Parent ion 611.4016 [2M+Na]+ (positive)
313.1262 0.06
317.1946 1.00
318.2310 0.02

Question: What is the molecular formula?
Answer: C15H26N4O2
Question: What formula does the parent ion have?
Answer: C30H52N8NaO4+
Question: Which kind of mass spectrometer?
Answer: Bruker timsTOF Pro 2
Question: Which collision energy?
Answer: 20 eV
Question: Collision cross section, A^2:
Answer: 237.2
